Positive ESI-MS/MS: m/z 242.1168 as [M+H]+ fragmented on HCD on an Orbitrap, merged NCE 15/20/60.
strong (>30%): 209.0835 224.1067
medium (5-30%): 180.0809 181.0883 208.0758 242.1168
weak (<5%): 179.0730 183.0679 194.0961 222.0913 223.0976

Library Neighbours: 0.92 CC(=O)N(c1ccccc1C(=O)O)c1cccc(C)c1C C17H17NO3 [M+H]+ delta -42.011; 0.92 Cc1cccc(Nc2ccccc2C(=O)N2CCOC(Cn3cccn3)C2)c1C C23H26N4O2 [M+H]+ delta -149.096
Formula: C15H15NO2
Fragments: 224.1067 C15H14NO+, 209.0835 C14H11NO+, 208.0758 C14H10NO+, 181.0883 C13H11N+, 180.0809 C13H10N+
Class: Benzene and substituted derivatives / Benzoic acids and derivatives
Smiles: Cc1cccc(Nc2ccccc2C(=O)O)c1C
Name: mefenamic acid
